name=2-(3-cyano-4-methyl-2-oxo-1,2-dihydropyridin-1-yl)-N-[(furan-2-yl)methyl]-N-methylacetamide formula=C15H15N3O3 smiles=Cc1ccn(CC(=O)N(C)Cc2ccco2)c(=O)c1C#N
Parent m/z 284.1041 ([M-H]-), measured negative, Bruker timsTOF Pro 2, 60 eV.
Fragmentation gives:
peaks = {65.9993: 4, 89.0152: (100, "C5HN2-"), 90.0355: (6, "C6H4N-"), 94.0305: (4, "C5H4NO-"), 104.0383: (17, "C6H4N2-"), 105.0221: (15, "C6H3NO-"), 115.0292: (4, "C7H3N2-"), 117.0428: 13, 118.0291: (42, "C7H4NO-"), 132.0322: (66, "C7H4N2O-"), 145.0410: (9, "C8H5N2O-"), 196.0501: 2}
